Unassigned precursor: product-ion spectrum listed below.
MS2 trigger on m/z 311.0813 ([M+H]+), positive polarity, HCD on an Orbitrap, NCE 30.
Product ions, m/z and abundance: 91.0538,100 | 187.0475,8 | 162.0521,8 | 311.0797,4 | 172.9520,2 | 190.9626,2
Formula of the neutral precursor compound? C15H13F3N2S. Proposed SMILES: FC(F)(F)c1cccc(NC(=S)NCc2ccccc2)c1.
